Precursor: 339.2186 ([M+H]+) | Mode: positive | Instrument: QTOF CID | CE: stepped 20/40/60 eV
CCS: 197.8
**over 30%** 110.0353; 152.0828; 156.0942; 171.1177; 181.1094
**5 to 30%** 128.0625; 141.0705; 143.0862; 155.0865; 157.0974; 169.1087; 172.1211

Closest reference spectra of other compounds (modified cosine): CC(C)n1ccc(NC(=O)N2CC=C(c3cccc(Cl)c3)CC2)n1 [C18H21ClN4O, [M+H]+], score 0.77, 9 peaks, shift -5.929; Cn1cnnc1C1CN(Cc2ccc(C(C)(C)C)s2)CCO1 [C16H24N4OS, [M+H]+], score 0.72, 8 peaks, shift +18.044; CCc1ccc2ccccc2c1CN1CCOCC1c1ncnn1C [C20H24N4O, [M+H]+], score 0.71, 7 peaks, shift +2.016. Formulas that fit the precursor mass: C20H26N4O (+2.0 ppm), C20H34S2 (+3.3 ppm), C12H30N6O3S (+3.9 ppm), C19H30O5 (+5.9 ppm); 25 CHNOPSFCl formulas within 10 ppm. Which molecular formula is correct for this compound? C20H26N4O. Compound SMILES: c1(C2=CCN(C(=O)Nc3ccn(C(C)C)n3)CC2)cc(C)cc(C)c1.
